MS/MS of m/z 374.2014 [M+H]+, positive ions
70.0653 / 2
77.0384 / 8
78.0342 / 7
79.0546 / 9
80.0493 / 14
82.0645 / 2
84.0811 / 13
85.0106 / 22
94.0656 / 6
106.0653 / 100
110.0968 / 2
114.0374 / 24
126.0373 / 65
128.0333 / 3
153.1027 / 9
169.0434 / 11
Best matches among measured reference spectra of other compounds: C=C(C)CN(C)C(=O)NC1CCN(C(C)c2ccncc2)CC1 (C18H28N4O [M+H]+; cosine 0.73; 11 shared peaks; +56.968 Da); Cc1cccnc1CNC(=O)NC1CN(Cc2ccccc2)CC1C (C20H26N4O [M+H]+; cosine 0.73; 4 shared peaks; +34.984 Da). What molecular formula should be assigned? C19H27N5OS. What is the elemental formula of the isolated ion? C19H28N5OS+. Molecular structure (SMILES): Cc1nc(C)c(CNC(=O)NC2CCN(C(C)c3ccncc3)CC2)s1. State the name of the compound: 3-[(2,4-dimethyl-1,3-thiazol-5-yl)methyl]-1-{1-[1-(pyridin-4-yl)ethyl]piperidin-4-yl}urea. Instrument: Bruker timsTOF Pro 2. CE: 60 eV. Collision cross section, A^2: 191.5.
